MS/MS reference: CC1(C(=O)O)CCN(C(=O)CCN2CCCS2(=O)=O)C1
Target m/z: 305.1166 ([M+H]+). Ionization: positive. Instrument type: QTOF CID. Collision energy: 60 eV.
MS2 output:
strong (>30%): 84.081 [C5H10N+] 134.028 [C4H8NO2S+]
medium (5-30%): 68.050 [C4H6N+] 70.066 [C4H8N+] 82.066 [C5H8N+] 112.075 [C6H10NO+] 134.034
weak (<5%): 65.040 [C5H5+] 83.047 114.092 [C6H12NO+] 130.088 [C6H12NO2+]
Collision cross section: 163.5
